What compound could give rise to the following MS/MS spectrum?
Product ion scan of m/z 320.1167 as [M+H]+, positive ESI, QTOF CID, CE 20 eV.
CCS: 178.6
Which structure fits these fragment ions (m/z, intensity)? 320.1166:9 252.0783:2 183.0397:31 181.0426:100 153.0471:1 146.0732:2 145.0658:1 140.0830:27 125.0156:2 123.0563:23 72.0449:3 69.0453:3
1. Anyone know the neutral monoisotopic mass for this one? 319.1088
2. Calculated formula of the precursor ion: C16H19ClN3O2+
3. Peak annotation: 181.0426 C10H10ClO+, 140.0830 C6H10N3O+, 69.0453 C3H5N2+
4. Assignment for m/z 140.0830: C6H10N3O+
5. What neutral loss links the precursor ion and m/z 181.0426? C6H9N3O
6. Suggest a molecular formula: C16H18ClN3O2
7. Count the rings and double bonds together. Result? 9
8. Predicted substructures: amide; benzene ring; pyrazole; aryl chloride
9. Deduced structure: C1CCOc2cc(Cl)ccc2C1NC(=O)CCn1cccn1
10. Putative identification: N-(8-chloro-2,3,4,5-tetrahydro-1-benzoxepin-5-yl)-3-(1H-pyrazol-1-yl)propanamide
